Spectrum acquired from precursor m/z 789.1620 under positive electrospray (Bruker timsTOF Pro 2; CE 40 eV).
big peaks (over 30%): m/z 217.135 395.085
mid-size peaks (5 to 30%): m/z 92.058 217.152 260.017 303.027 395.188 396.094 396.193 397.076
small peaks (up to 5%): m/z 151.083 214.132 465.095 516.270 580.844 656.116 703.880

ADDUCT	[2M+H]+
FORMULA	C18H19ClN2O4S
PRECURSOR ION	C36H39Cl2N4O8S2+
SMILES	O=C(NCc1ccccc1)C1CN(S(=O)(=O)c2ccccc2Cl)CCO1
